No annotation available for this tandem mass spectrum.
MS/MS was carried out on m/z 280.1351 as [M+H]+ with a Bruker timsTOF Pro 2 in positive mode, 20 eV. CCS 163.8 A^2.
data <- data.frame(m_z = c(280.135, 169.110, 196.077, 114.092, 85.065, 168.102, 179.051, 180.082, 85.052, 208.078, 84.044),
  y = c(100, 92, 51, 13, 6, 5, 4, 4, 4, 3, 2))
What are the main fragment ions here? 196.077 C10H11FNO2+; 169.110 C9H15NO2+; 168.102 C9H14NO2+; 114.092 C6H12NO+; 85.065 C5H9O+. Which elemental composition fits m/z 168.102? C9H14NO2+. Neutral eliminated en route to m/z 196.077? C5H8O. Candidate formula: C15H18FNO3. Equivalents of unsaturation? 7. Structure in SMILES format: O=C1C(Oc2ccc(F)cc2)CCN1C1CCOCC1.
